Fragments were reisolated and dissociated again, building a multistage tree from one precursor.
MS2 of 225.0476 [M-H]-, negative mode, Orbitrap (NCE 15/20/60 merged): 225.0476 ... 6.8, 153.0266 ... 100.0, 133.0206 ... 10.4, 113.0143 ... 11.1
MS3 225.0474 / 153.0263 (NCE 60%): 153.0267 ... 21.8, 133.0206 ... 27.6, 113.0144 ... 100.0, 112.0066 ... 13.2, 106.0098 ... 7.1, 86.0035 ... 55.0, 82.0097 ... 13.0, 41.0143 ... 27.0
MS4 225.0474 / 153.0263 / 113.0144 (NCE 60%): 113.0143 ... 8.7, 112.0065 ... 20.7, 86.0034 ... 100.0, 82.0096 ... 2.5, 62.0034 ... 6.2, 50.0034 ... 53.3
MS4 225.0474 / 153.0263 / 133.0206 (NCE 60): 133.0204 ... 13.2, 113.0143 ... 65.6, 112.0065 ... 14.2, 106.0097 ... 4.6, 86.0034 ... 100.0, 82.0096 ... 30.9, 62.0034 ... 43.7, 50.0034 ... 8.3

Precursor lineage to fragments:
C10H7F2N2O2-, minus C3H4O2 gives C7H3F2N2-, minus F2H2 gives C7HN2-
C10H7F2N2O2-, minus C3H4O2 gives C7H3F2N2-, minus FH gives C7H2FN2-
Question: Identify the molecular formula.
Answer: C10H8F2N2O2
Question: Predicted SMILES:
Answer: O=C(O)CCn1cnc2cc(F)c(F)cc21
